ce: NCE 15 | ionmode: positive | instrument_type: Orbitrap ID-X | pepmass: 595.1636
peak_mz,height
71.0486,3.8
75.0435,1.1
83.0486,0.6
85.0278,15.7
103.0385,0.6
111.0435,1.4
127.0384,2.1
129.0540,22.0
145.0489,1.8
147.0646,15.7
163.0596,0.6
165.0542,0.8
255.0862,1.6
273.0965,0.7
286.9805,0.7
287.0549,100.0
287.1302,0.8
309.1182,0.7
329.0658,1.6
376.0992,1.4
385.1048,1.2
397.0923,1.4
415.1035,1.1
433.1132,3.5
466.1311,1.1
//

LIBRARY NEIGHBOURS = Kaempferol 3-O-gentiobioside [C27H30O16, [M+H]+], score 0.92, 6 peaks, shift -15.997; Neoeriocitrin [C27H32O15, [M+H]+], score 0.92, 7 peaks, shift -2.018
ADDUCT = [M+H]+
CANDIDATE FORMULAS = C23H31F5O10S (+0.9 ppm), C16H35Cl2F2N6O9P (+2.5 ppm), C27H30O15 (-3.6 ppm), C23H29Cl2N10O3P (+4.1 ppm), C16H26F4N10O8S (-4.8 ppm); 450 CHNOPSFCl formulas within 5 ppm
FORMULA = C27H30O15
CLASS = Flavonoids
NP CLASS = Shikimates and Phenylpropanoids > Flavonoids > Flavonols
GROUPS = phenol, alcohol, glycoside, benzene ring
NAME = Kaempferol-3-O-glucosyl(1-2)rhamnoside
SMILES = CC1OC(Oc2c(-c3ccc(O)cc3)oc3cc(O)cc(O)c3c2=O)C(OC2OC(CO)C(O)C(O)C2O)C(O)C1O
REPORTED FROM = Ginkgo biloba
